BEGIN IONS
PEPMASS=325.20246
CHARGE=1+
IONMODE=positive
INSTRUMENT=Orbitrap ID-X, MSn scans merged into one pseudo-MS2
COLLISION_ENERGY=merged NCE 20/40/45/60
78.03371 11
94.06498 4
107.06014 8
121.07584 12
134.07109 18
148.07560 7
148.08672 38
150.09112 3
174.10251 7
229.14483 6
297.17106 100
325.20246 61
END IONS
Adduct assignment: [M+H]+. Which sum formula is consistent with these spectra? C19H24N4O. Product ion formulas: 297.17106 C17H21N4O+, 174.10251 C10H12N3+, 148.08672 C8H10N3+, 148.07560 C9H10NO+, 134.07109 C7H8N3+, 121.07584 C7H9N2+, 107.06014 C6H7N2+, 78.03371 C5H4N+. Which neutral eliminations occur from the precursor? C2H4 (ethylene) to 297.17106. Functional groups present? methoxy, aniline nitrogen, benzene ring, piperazine, pyrimidine. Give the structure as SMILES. COc1cccc(N2CCN(c3cc(C4CCC4)ncn3)CC2)c1. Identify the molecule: 4-cyclobutyl-6-[4-(3-methoxyphenyl)piperazin-1-yl]pyrimidine.
